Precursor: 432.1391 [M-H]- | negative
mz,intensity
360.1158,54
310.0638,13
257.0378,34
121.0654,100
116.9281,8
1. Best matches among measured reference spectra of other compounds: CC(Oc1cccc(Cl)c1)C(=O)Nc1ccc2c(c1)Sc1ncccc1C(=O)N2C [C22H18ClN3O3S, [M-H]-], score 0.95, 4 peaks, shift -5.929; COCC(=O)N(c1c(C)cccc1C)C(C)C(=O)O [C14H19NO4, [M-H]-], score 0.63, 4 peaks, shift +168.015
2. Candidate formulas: C24H23N3O3S (+0.8 ppm), C24H21ClFN5 (-1.3 ppm), C15H24ClN7O6 (-3.0 ppm), C11H19F4N9O5 (+4.3 ppm); 101 CHNOPSFCl formulas within 5 ppm
3. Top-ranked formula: C24H23N3O3S
4. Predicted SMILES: Cc1ccc(C)c(OC(C)C(=O)Nc2ccc(-c3csc4nc(C)cc(=O)n34)cc2)c1
5. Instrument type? Orbitrap ID-X
6. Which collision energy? NCE 30
